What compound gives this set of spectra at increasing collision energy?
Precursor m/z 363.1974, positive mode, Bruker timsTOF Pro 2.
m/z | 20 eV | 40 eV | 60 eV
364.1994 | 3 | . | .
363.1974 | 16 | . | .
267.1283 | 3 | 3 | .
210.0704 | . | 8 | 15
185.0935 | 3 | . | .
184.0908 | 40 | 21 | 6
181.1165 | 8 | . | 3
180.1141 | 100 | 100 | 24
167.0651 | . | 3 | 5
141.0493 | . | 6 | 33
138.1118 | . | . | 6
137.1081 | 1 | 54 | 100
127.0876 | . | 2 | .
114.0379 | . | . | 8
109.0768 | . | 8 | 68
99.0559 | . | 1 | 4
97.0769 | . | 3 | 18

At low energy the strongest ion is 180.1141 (C9H14N3O+), but at high energy 137.1081 (C8H13N2+) outgrows it.
- Which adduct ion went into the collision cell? [M+H]+
- Propose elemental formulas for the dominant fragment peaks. 210.0704 C9H12N3OS+, 184.0908 C8H14N3S+, 180.1141 C9H14N3O+, 141.0493 C6H9N2S+, 137.1081 C8H13N2+, 109.0768 C6H9N2+, 97.0769 C5H9N2+
- Assigned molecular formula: C17H26N6OS
- Connectivity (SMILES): Cc1csc(N2CCN(C(=O)NCCCn3nc(C)cc3C)CC2)n1
